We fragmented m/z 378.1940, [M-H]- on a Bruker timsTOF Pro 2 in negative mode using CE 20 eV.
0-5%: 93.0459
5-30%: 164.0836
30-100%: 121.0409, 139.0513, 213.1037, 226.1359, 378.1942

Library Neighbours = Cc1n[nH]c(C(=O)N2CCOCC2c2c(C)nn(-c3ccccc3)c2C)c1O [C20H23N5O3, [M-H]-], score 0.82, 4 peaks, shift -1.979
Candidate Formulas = C18H34FNO2S2 (-0.6 ppm), C21H25N5O2 (+1.2 ppm), C13H29F4N5OS (-4.3 ppm), C18H31F2NO3S (+5.3 ppm), C14H30N5O5P (+7.4 ppm); 43 CHNOPSFCl formulas within 10 ppm
Formula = C21H25N5O2
Fragments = 226.1359 C14H16N3-; 213.1037 C13H13N2O-; 164.0836 C8H10N3O-; 121.0409 C6H5N2O-
Smiles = Cc1nn(-c2ccccc2)c(C)c1C1COCCN1C(=O)CCc1ncc[nH]1
